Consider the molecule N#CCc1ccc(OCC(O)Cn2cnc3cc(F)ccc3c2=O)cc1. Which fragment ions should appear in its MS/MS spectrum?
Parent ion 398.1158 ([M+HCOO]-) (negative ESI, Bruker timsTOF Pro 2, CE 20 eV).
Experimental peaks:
119.0502=0.17 = C8H7O-
131.0377=0.31 = C8H5NO-
132.0454=1.00 = C8H6NO-
146.0644=0.11
163.0317=0.05 = C8H4FN2O-
205.0418=0.30 = C10H6FN2O2-
352.1111=0.07 = C19H15FN3O3-
398.1112=0.11
Collision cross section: 196.4
